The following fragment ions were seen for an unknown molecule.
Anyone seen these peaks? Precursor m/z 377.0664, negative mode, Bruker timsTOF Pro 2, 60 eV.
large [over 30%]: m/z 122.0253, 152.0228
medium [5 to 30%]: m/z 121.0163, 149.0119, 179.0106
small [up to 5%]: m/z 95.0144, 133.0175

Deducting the [M-H]- adduct from the precursor gives 377.0664 + 1.0073 = 378.0737 Da.
Accurate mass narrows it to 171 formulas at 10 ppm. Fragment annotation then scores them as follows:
C15H7FN10O2 -0.2 ppm, 100%
C11H12F2N6O7 +0.3 ppm, 100%
C13H18N2O9S +1.0 ppm, 100%
C16H15ClN4O5 +1.5 ppm, 100%
C16H11N8O2P -1.5 ppm, 100%
Fragment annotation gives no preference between C16H15ClN4O5 and C15H7FN10O2; C16H15ClN4O5 is the formula (+1.5 ppm, RDBE 11).
MS2 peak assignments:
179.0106 C7H3N2O4-, loss of C9H11ClN2O
122.0253 C6H4NO2-, loss of C10H10ClN3O3
It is 2-chloro-5-({[(2-methoxy-4-nitrophenyl)carbamoyl]methyl}amino)benzamide, C16H15ClN4O5; SMILES string COc1cc([N+](=O)[O-])ccc1NC(=O)CNc1ccc(Cl)c(C(N)=O)c1.
